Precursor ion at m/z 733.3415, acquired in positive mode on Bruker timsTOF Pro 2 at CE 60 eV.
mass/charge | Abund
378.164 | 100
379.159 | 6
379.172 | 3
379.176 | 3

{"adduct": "[2M+Na]+", "formula": "C17H21N7O2", "precursor_ion": "C34H42N14NaO4+", "rdbe": "11", "groups": "lactam, methoxy, nitrile, pyrazole", "smiles": "COCCN1C(=O)CC(CNc2nccnc2C#N)C1c1cnn(C)c1"}
